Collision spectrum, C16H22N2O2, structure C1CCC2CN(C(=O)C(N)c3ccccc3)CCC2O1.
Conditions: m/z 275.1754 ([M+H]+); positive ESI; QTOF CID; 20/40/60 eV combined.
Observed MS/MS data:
HIGH (over 30%): 91.0544	106.0655	230.1546. MID (5 to 30%): 79.0546	111.0805	120.0810	140.1075	142.1231	258.1493	275.1753. LOW (up to 5%): 77.0391.
